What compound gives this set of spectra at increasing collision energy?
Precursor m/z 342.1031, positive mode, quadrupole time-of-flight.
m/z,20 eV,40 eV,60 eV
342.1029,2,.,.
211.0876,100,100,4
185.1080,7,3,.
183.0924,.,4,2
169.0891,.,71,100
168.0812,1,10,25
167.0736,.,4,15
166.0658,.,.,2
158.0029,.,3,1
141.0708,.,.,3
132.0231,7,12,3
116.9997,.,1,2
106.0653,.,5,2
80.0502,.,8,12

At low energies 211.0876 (C13H11N2O+) dominates the spectrum; 169.0891 (C12H11N+) does so at high energies.
Adduct: [M+H]+
Fragments: 211.0876 C13H11N2O+; 169.0891 C12H11N+; 168.0812 C12H10N+; 167.0736 C12H9N+; 132.0231 C3H6N3OS+; 80.0502 C5H6N+
Formula: C16H15N5O2S
Smiles: COc1nnc(NC(=O)NC(c2ccccc2)c2ccncc2)s1
Name: 3-(5-methoxy-1,3,4-thiadiazol-2-yl)-1-[phenyl(pyridin-4-yl)methyl]urea
